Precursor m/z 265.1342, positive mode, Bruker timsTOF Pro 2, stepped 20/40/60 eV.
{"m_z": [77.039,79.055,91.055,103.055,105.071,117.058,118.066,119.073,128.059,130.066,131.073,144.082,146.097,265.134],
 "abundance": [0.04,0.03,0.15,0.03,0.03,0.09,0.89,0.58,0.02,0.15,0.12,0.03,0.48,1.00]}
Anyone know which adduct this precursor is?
[M+H]+
What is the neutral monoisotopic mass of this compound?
264.1263
Which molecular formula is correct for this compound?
C17H16N2O
Formula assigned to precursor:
C17H17N2O+
Which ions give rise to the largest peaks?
146.097 C10H12N+, 119.073 C8H9N+, 118.066 C8H8N+
Substructure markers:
91.055 = benzyl/tropylium, 77.039 = phenyl
What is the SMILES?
c12ccccc1N(CCOc1ccc(C#N)cc1)CC2
What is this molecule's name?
4-[2-(2,3-dihydro-1H-indol-1-yl)ethoxy]benzonitrile
